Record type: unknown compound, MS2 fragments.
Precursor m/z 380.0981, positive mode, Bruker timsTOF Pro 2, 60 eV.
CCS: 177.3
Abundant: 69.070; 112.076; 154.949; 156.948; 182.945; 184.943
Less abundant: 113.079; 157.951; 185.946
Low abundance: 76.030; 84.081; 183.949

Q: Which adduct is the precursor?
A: [M+H]+
Q: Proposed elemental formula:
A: C17H22BrN3O2
Q: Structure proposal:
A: O=C(N1CCCCC1)N1CCN(C(=O)c2cccc(Br)c2)CC1
